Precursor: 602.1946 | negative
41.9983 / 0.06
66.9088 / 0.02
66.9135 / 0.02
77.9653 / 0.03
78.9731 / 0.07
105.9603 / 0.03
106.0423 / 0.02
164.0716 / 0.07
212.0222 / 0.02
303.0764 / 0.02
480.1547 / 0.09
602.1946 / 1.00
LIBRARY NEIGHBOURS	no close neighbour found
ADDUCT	[M-H]-
NEUTRAL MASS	603.2039
FORMULA	C32H33N3O7S
DIAGNOSTIC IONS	41.9983 = cyanate
CLASS	Quinolines and derivatives / Pyrroloquinolines
GROUPS	amide, lactam, methoxy, sulfonamide, benzene ring, pyridine
SMILES	c1ccc(CC(=O)NS(=O)(=O)Cc2ccc(N3Cc4c(c(OCC)c5cccnc5c4OCC)C3=O)c(C)c2)c(OC)c1
INSTRUMENT	Orbitrap ID-X, MSn scans merged into one pseudo-MS2
COLLISION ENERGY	NCE 20/40/45/60 merged
